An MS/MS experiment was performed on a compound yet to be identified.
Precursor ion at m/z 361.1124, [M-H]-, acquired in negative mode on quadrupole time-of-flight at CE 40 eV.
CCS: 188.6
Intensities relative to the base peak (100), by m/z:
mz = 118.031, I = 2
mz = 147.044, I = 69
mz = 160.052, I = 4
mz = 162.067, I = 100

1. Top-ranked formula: C17H16F2N4O3
2. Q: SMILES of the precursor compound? C(F)(F)Oc1cccc(CNC(=O)Nc2cc(-c3ccco3)nn2C)c1
